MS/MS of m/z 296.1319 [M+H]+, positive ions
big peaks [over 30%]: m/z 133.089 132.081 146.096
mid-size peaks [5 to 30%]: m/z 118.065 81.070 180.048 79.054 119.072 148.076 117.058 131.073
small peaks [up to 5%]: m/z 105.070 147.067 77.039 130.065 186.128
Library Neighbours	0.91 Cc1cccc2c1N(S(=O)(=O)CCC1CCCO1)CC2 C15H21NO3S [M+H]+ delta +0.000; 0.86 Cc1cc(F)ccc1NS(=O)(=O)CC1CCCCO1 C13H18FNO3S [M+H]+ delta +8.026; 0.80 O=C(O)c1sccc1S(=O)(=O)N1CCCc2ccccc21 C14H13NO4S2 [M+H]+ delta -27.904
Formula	C15H21NO3S
Fragments	133.089 C9H11N+, 132.081 C9H10N+, 118.065 C8H8N+
Smiles	Cc1ccc2c(c1)N(S(=O)(=O)CCC1CCCO1)CC2
Instrument	Bruker timsTOF Pro 2
Collision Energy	40 eV
Ccs	161.9
